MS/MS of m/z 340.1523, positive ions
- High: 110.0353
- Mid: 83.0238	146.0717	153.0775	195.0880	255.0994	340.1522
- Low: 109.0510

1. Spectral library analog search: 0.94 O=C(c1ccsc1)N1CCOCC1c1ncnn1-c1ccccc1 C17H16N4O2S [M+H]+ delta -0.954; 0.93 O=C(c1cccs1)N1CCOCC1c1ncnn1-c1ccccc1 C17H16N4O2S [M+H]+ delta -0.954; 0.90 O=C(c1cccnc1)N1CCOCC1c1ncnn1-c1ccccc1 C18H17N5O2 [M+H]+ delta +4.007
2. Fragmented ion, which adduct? [M+H]+
3. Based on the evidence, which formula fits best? C16H17N7O2
4. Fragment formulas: 195.0880 C8H11N4O2+; 153.0775 C6H9N4O+; 146.0717 C8H8N3+; 110.0353 C4H4N3O+
5. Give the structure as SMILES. Cn1cnc(C(=O)N2CCOCC2c2ncnn2-c2ccccc2)n1
6. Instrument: Bruker timsTOF Pro 2
7. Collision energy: stepped 20/40/60 eV
8. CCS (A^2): 176.1
